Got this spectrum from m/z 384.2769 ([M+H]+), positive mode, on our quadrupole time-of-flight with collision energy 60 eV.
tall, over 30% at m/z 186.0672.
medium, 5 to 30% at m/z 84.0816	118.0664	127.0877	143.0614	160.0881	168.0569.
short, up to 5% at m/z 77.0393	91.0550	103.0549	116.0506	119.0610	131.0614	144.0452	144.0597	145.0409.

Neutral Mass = 383.2685
Precursor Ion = C22H34N5O+
Fragments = 186.0672 C10H8N3O+, 160.0881 C9H10N3+, 84.0816 C5H10N+
Diagnostic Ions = 84.0816 = tetrahydropyridinium (piperidine type); 77.0393 = phenyl
Formula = C22H33N5O
Rdbe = 9
Groups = tertiary amine, urea, benzene ring, piperidine, pyrazole
Smiles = CC(C)n1nc(-c2ccccc2)cc1NC(=O)NC1CCN(C(C)(C)C)CC1
